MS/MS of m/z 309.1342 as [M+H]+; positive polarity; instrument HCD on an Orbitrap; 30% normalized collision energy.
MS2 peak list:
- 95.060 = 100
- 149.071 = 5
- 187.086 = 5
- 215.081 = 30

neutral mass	308.1273
precursor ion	C17H17N4O2+
formula	C17H16N4O2
rdbe	12
smiles	O=C(CCCc1nc(=O)c2ccccc2[nH]1)Nc1ccncc1
